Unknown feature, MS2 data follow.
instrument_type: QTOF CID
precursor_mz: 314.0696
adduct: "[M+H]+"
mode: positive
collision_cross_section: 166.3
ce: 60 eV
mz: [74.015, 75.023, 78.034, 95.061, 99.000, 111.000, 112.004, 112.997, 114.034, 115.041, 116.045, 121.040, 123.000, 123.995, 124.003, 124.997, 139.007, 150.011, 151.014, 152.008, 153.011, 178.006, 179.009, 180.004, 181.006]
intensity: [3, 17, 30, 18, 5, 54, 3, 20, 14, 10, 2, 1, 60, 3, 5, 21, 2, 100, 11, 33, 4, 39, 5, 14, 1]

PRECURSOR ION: C16H13ClN3O2+
FORMULA: C16H12ClN3O2
SMILES: Cc1onc(-c2ccccc2Cl)c1C(=O)Nc1ccccn1
